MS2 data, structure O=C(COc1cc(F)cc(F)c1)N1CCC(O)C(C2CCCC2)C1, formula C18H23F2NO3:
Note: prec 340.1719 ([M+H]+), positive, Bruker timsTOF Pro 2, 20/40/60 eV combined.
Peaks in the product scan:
strong (> 30 %): 322.1622 [C18H22F2NO2+]	340.1725 [C18H24F2NO3+]	143.0310 [C7H5F2O+]	113.0202 [C6H3F2+] | medium (5–30 %): 115.0357 [C6H5F2+]	152.1441 [C10H18N+]	135.1175	294.1667 [C17H22F2NO+]	96.0811 [C6H10N+]	82.0653 [C5H8N+]	95.0300	93.0702 [C7H9+]	164.1442	79.0544 [C6H7+]	193.1464 [C12H19NO+]	254.0992 [C13H14F2NO2+]	122.0976	124.0760 [C7H10NO+]	107.0858 [C8H11+]	164.1075 [C10H14NO+]
